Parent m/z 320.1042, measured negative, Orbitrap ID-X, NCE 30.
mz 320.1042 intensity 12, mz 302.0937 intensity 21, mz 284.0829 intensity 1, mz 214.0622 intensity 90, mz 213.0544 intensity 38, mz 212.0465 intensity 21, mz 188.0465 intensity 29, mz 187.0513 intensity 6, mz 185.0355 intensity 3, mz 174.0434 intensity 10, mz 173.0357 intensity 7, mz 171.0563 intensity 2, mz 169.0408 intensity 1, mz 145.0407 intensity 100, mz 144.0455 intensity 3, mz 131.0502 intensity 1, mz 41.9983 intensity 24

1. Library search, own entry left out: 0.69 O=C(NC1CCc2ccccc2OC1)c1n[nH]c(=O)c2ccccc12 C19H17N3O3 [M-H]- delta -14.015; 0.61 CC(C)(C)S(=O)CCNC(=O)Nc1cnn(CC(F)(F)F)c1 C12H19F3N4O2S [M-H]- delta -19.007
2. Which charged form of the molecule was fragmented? [M-H]-
3. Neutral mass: 321.1113
4. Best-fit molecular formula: C18H15N3O3
5. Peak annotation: 214.0622 C11H8N3O2-; 213.0544 C11H7N3O2-; 145.0407 C8H5N2O-
6. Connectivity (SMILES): O=C(NC1COc2ccccc2C1)c1n[nH]c(=O)c2ccccc12
